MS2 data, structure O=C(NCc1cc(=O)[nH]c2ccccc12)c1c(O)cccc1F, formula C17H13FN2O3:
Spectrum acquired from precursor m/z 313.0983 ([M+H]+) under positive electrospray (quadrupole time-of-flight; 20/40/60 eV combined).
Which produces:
mz:103.0564, intensity:54; mz:128.0499, intensity:128, label:C9H6N+; mz:130.0661, intensity:925; mz:139.0199, intensity:227, label:C7H4FO2+; mz:146.0605, intensity:105, label:C9H8NO+; mz:157.0760, intensity:31, label:C10H9N2+;
mz:158.0612, intensity:127; mz:174.0799, intensity:36; mz:175.0874, intensity:551; mz:313.0992, intensity:1000, label:C17H14FN2O3+
Ion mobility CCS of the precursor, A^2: 173.8
